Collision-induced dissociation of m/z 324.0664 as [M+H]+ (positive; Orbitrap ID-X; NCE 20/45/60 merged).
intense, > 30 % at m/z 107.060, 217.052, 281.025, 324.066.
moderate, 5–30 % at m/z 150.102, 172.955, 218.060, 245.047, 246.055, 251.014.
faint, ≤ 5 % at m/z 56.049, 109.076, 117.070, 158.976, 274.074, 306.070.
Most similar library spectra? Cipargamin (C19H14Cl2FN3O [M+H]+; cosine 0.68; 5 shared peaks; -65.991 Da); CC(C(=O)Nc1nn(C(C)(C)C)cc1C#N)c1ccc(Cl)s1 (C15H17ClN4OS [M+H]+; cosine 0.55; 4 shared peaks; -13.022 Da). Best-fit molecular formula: C15H15Cl2N3O. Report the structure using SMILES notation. Cc1cnc(C(=CN(C)C)C(=O)c2ccc(Cl)cc2Cl)[nH]1.
